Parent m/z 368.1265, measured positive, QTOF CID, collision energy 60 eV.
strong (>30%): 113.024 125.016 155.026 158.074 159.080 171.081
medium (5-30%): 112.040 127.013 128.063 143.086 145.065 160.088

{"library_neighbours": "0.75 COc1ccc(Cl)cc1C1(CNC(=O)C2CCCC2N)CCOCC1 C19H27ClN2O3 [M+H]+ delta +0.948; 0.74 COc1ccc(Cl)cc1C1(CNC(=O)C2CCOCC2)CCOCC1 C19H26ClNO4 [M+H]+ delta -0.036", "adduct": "[M+H]+", "candidate_formulas": "C18H22ClNO5 (+1.6 ppm), C20H13N7O (+2.9 ppm), C16H27ClFNOS2 (-3.9 ppm); 96 CHNOPSFCl formulas within 10 ppm", "formula": "C18H22ClNO5", "diagnostic_ions": "125.016 = chlorobenzyl", "smiles": "N(CC1(c2cc(Cl)ccc2OC)CCOCC1)C(=O)C1CC1C(=O)O", "name": "2-({[4-(5-chloro-2-methoxyphenyl)oxan-4-yl]methyl}carbamoyl)cyclopropane-1-carboxylic acid"}
